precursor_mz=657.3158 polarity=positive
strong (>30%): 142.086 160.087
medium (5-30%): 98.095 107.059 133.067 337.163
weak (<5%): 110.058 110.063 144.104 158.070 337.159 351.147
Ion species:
[2M+H]+
Q: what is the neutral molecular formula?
C17H20N4O3
Major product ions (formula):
144.104 C7H14NO2+, 110.063 C6H8NO+
Connectivity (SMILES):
C1CCCC1(NC(=O)OC)C(=O)Nc1ccc(-c2cc[nH]n2)cc1
MS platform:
Bruker timsTOF Pro 2
Which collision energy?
60 eV
Collision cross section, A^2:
258.4
